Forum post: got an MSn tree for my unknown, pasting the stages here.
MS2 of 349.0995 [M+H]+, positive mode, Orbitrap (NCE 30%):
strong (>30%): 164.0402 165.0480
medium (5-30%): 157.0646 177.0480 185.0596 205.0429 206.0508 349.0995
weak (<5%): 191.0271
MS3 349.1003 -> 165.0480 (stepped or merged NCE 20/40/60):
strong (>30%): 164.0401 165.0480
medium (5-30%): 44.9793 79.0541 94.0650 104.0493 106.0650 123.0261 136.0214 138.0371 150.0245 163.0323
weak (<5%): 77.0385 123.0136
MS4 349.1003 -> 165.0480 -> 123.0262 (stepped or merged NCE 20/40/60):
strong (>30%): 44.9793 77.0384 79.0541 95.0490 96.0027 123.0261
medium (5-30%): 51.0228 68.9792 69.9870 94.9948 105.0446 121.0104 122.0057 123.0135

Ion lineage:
C20H17N2O2S+ -(C12H8O2)-> C8H9N2S+ -(CH2N2)-> C7H7S+
What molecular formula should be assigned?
C20H16N2O2S
Resolved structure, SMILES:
Cc1ccc2nc(NC(=O)COc3cccc4ccccc34)sc2c1
